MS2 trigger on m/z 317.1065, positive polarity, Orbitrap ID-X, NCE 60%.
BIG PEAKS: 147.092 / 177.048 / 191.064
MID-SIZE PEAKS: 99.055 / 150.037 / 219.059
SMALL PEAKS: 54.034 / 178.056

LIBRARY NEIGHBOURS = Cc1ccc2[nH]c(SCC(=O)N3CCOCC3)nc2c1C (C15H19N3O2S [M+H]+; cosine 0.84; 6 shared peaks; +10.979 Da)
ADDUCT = [M+H]+
CANDIDATE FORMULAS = C15H16N4O2S (-0.5 ppm), C14H18ClFN2O3 (+0.7 ppm), C12H17FN4O3S (-4.2 ppm); 29 CHNOPSFCl formulas within 5 ppm
FORMULA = C15H16N4O2S
PRECURSOR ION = C15H17N4O2S+
FRAGMENTS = 191.064 C10H11N2S+, 177.048 C9H9N2S+, 147.092 C9H11N2+
SMILES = Cc1cc(NC(=O)CSc2nc3cc(C)c(C)cc3[nH]2)no1
